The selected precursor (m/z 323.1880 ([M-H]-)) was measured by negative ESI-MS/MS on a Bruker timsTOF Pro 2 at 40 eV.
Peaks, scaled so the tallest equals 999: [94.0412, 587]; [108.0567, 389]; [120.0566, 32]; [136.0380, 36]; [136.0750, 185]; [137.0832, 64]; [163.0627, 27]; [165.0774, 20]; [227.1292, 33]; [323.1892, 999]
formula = C19H24N4O
smiles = Cc1cccc(C2(C(=O)N3CCC(c4nnc[nH]4)C3)CCCC2)c1
